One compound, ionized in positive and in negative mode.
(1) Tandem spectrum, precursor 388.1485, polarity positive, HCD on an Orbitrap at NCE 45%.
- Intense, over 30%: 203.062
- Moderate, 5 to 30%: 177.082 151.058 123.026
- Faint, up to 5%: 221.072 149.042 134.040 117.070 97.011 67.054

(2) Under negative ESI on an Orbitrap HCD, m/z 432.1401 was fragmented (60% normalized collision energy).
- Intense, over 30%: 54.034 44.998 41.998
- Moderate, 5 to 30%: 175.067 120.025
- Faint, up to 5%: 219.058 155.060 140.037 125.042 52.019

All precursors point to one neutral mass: 387.1412 from 388.1485 as [M+H]+; 387.1419 from 432.1401 as [M+HCOO]-.
1. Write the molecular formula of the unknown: C20H22FN3O2S
2. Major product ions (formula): from the [M+H]+ precursor, 203.062 C11H8FN2O+, 177.082 C10H10FN2+, 151.058 C9H11S+, 123.026 C7H7S+, 97.011 C5H5S+
3. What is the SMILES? c1csc(C(CCO)CCNC(=O)c2cc(-c3ccc(F)cc3)nn2C)c1
